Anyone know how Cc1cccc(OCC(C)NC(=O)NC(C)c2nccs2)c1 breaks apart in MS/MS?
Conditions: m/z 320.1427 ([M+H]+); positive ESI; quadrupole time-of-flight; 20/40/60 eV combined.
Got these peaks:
86.0064/8% = C3H4NS+, 112.0221/100% = C5H6NS+, 129.0490/35% = C5H9N2S+, 155.0278/7% = C6H7N2OS+, 166.1232/6% = C10H16NO+
Ion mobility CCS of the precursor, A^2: 174.1
